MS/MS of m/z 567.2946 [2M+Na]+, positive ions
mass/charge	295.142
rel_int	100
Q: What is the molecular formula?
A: C16H20N2O2
Q: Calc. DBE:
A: 8
Q: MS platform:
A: Bruker timsTOF Pro 2
Q: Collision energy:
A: 20/40/60 eV combined
Q: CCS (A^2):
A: 240.0
